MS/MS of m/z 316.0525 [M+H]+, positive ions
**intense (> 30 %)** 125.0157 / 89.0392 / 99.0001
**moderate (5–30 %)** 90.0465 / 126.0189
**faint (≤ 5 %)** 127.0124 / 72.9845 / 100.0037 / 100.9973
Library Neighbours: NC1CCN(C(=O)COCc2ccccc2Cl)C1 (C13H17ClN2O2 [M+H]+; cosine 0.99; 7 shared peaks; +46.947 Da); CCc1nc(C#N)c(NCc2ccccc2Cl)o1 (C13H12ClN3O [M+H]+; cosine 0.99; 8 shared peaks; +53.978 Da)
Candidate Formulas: C12H14ClN3O3S (+2.5 ppm), C8H7F2N9OS (-3.2 ppm), C12H14ClF4NS (-6.1 ppm), C13H4F3N7 (-8.9 ppm); 70 CHNOPSFCl formulas within 10 ppm
Formula: C12H14ClN3O3S
Precursor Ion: C12H15ClN3O3S+
Groups: sulfonamide, benzene ring, aryl chloride
Name: 4-chloro-N,2-dimethyl-N-[(5-methyl-1,2,4-oxadiazol-3-yl)methyl]benzene-1-sulfonamide
Smiles: Cc1nc(CN(C)S(=O)(=O)c2ccc(Cl)cc2C)no1
Instrument: Bruker timsTOF Pro 2
Collision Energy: 60 eV
Ccs: 167.4
